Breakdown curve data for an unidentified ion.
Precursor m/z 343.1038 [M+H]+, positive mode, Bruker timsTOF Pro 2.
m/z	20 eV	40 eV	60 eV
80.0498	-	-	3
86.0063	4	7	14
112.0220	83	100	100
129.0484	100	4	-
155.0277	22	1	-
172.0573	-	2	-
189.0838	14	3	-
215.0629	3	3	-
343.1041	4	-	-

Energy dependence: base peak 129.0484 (C5H9N2S+) at low CE -> 112.0220 (C5H6NS+) at high CE.
FORMULA	C14H16F2N4O2S
SMILES	CC(NC(=O)NCc1ccnc(OCC(F)F)c1)c1nccs1
NAME	1-{[2-(2,2-difluoroethoxy)pyridin-4-yl]methyl}-3-[1-(1,3-thiazol-2-yl)ethyl]urea
